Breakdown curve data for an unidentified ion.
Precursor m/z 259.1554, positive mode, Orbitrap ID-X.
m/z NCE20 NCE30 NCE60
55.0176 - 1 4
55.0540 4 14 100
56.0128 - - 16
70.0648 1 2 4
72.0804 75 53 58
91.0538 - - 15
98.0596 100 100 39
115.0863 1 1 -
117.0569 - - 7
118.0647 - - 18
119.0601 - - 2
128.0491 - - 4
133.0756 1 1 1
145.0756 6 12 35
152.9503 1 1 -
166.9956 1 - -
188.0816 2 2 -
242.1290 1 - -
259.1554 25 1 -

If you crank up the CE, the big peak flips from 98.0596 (C5H8NO+) to 55.0540 (C4H7+).
adduct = [M+H]+
fragments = 145.0756 C9H9N2+, 98.0596 C5H8NO+, 91.0538 C7H7+, 72.0804 C4H10N+, 56.0128 C2H2NO+, 55.0540 C4H7+
formula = C14H18N4O
smiles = O=C(NCCc1ccc2cn[nH]c2c1)N1CCCC1
